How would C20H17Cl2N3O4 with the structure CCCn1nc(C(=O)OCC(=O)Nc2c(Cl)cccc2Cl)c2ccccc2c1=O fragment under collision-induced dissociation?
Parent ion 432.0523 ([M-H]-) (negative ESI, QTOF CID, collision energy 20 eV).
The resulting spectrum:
(102.0357, 14)
(187.0874, 100) (C11H11N2O-)
(231.0776, 73) (C12H11N2O3-)
(432.0527, 58) (C20H16Cl2N3O4-)
